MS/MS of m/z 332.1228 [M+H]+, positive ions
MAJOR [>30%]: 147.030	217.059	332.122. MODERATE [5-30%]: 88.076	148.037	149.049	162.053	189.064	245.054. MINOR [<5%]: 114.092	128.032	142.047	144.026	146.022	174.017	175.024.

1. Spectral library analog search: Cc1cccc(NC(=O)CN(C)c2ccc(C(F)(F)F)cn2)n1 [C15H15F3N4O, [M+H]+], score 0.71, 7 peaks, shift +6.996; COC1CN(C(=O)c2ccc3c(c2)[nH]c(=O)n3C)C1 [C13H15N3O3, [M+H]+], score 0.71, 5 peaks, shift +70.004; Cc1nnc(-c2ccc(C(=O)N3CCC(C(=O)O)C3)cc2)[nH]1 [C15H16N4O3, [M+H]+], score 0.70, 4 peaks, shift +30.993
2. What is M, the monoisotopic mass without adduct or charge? 331.1144
3. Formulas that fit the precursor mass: C9H22N3O8P (+3.2 ppm), C14H16F3N3O3 (+3.5 ppm), C22H15F2N (-5.2 ppm), C18H19FNO2P (+5.4 ppm), C9H19F2N5O4S (+8.9 ppm); 58 CHNOPSFCl formulas within 10 ppm
4. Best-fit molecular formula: C14H16F3N3O3
5. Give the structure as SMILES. CC(NC(=O)c1ccncc1C(F)(F)F)C(=O)N1CCOCC1
6. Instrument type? Bruker timsTOF Pro 2
7. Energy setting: stepped 20/40/60 eV
8. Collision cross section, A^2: 179.8
